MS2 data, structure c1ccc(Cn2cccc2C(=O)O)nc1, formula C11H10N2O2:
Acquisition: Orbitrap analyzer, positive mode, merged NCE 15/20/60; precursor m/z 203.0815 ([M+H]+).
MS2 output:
65.039	27	C5H5+
80.050	12	C5H6N+
92.050	20	C6H6N+
93.058	2	C6H7N+
110.060	49	C6H8NO+
117.058	3
130.066	4
156.069	2	C10H8N2+
159.092	100	C10H11N2+
185.071	27	C11H9N2O+
203.082	6	C11H11N2O2+
